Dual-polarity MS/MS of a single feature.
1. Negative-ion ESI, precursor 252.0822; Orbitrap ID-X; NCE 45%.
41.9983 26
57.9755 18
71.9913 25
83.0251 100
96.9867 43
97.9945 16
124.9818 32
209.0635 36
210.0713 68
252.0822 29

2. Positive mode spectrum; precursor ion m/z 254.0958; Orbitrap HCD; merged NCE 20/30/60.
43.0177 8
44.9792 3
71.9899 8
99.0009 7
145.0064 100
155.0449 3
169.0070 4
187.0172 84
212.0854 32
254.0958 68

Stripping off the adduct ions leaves 253.0895 from 252.0822 as [M-H]-, 253.0885 from 254.0958 as [M+H]+.
Predicted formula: C11H15N3O2S. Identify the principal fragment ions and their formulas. from the [M+H]+ precursor, 212.0854 C9H14N3OS+, 169.0070 C6H5N2O2S+, 99.0009 C3H3N2S+, 43.0177 C2H3O+. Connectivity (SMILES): CC(=O)Nc1nc(C(=O)N2CCCCC2)cs1.
